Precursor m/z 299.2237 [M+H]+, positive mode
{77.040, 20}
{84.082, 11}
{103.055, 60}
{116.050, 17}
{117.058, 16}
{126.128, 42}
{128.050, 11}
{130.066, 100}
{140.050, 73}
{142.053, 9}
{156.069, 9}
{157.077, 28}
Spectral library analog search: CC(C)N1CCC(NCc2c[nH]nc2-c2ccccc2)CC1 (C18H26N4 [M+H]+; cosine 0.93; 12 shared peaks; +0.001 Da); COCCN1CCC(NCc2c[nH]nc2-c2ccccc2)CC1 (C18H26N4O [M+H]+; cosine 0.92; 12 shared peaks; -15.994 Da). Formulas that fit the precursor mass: C15H27FN4O (-1.6 ppm), C18H26N4 (+2.3 ppm), C12H28F2N4O2 (-5.4 ppm), C17H30O4 (+6.8 ppm), C15H30N4S (-9.0 ppm); 7 CHNOPSFCl formulas within 10 ppm. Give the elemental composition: C18H26N4. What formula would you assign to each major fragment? 157.077 C10H9N2+; 140.050 C10H6N+; 126.128 C8H16N+. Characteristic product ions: 84.082 = tetrahydropyridinium (piperidine type); 77.040 = phenyl. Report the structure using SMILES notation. CCCN1CCC(NCc2c[nH]nc2-c2ccccc2)CC1. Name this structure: N-[(3-phenyl-1H-pyrazol-4-yl)methyl]-1-propylpiperidin-4-amine. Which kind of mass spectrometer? Bruker timsTOF Pro 2. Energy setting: 60 eV. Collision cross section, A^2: 169.0.
